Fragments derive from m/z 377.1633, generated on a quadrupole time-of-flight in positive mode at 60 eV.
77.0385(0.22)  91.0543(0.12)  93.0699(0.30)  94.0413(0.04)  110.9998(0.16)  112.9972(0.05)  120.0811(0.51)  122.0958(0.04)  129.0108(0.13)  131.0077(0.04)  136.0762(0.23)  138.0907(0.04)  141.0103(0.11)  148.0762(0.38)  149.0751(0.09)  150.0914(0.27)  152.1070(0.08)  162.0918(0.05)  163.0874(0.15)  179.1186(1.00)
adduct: [M+H]+
formula: C20H25ClN2O3
fragments: 179.1186 C10H15N2O+, 150.0914 C9H12NO+, 148.0762 C9H10NO+, 136.0762 C8H10NO+, 120.0811 C8H10N+
diagnostic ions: 77.0385 = phenyl
rdbe: 9
smiles: c1cc(Cl)ccc1OC(C)(C)C(=O)N(C)Cc1ncc(C)c(OC)c1C
name: 2-(4-chlorophenoxy)-N-[(4-methoxy-3,5-dimethylpyridin-2-yl)methyl]-N,2-dimethylpropanamide
